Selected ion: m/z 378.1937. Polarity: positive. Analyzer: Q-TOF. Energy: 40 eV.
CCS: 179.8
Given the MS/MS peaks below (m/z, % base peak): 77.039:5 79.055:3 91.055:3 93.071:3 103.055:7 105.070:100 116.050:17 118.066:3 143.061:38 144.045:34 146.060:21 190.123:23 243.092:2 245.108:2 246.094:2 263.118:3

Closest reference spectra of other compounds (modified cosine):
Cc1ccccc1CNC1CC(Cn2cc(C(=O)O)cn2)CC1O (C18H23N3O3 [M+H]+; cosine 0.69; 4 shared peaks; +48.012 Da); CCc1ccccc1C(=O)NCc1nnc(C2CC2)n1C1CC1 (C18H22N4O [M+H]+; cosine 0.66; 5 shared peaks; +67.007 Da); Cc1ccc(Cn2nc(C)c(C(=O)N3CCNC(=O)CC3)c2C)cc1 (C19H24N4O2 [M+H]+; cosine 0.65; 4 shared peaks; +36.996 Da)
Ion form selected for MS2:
[M+H]+
Formula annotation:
C21H23N5O2
Peak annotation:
190.123 C12H16NO+; 146.060 C9H8NO+; 144.045 C9H6NO+; 143.061 C9H7N2+; 116.050 C8H6N+; 105.070 C8H9+; 103.055 C8H7+; 77.039 C6H5+
Molecular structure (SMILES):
O=C(NCc1ccccc1CN1CCOCC1)c1ccccc1-n1ccnn1
